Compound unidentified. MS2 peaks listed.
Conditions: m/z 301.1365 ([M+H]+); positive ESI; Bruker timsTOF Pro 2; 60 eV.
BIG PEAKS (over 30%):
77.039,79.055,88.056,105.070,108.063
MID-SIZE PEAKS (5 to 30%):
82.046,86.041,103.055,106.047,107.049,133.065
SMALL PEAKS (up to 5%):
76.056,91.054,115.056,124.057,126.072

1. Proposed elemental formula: C14H18F2N2O3
2. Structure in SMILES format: C(F)(F)CN(CCO)C(=O)NC1COc2ccccc2C1
